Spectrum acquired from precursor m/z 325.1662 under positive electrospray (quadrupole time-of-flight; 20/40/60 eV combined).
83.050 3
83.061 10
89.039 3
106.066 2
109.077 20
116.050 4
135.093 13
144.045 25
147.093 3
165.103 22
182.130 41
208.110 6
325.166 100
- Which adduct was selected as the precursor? [M+H]+
- Elemental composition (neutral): C18H20N4O2
- Major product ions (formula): 208.110 C10H14N3O2+, 182.130 C9H16N3O+, 165.103 C9H13N2O+, 144.045 C9H6NO+, 135.093 C8H11N2+, 116.050 C8H6N+, 109.077 C6H9N2+, 83.061 C4H7N2+
- Give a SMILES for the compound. Cn1cncc1C1CC(NC(=O)c2cc3ccccc3[nH]2)CCO1
